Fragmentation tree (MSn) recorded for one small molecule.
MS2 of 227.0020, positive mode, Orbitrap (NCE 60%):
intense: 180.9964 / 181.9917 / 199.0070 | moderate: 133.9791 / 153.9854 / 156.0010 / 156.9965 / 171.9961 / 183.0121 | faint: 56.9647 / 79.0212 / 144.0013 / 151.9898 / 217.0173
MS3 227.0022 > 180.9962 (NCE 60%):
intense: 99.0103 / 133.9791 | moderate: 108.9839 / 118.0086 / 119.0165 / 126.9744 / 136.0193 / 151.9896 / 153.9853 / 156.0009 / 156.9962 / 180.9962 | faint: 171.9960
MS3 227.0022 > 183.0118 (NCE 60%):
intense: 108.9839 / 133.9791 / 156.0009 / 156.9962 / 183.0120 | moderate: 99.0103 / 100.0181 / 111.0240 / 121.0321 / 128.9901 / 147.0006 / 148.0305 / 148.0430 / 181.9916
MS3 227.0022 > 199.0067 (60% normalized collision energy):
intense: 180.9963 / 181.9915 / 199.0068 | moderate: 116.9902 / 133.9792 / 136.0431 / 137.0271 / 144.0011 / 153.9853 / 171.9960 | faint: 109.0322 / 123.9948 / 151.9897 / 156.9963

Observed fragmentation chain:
C9H5ClFN2O2+ -(CH2O2)-> C8H3ClFN2+
C9H5ClFN2O2+ -(CO2)-> C8H5ClFN2+
C9H5ClFN2O2+ -(CO)-> C8H5ClFN2O+
{"adduct": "[M+H]+", "formula": "C9H4ClFN2O2", "smiles": "O=C(O)c1ncc2cc(Cl)c(F)cc2n1"}
